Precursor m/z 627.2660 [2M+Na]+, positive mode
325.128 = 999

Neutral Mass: 302.1379
Formula: C15H18N4O3
Precursor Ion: C30H36N8NaO6+
Instrument: Bruker timsTOF Pro 2
Collision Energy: 40 eV
Ccs: 229.4
